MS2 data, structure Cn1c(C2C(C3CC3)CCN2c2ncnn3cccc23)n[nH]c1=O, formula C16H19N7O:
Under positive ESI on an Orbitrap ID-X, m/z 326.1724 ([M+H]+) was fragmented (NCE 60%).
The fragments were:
strong (>30%): 91.0540 [C7H7+] 93.0696 [C7H9+] 147.0663 [C7H7N4+]
medium (5-30%): 55.0289 77.0383 [C6H5+] 79.0539 [C6H7+] 81.0696 [C6H9+] 93.0445 95.0489 112.0503 [C4H6N3O+] 120.0554 [C6H6N3+] 135.0663 [C6H7N4+] 150.0660 [C7H8N3O+] 159.0662 [C8H7N4+] 164.0818 [C8H10N3O+] 227.1294 [C13H15N4+]
